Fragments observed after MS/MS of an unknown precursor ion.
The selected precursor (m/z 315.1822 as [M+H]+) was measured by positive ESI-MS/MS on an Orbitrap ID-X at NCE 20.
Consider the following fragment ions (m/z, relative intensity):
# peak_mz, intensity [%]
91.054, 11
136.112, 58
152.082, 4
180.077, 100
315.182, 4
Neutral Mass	314.1743
Precursor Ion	C17H23N4O2+
Fragments	180.077 C8H10N3O2+, 152.082 C7H10N3O+, 136.112 C9H14N+, 91.054 C7H7+
Diagnostic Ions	91.054 = benzyl/tropylium
Formula	C17H22N4O2
Rdbe	9
Smiles	c1cccc(CN(CC)C(=O)Cn2c(N)nc(CC)cc2=O)c1
